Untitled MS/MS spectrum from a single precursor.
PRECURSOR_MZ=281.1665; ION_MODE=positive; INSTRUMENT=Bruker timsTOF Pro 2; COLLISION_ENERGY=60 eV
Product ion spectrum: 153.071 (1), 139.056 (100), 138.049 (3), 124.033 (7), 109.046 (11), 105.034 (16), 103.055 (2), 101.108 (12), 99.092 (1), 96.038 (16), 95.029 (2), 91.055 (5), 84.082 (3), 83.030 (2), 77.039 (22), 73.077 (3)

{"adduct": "[M+H]+", "neutral_mass": "280.1587", "precursor_ion": "C15H22FN2O2+", "fragments": "139.056 C8H8FO+; 138.049 C8H7FO+; 124.033 C7H5FO+; 109.046 C7H6F+; 101.108 C5H13N2+; 96.038 C6H5F+; 73.077 C3H9N2+", "formula": "C15H21FN2O2", "groups": "amide; methoxy; secondary amine; benzene ring; aryl fluoride", "smiles": "COc1ccc(CCC(=O)N2CCCNCC2)cc1F"}
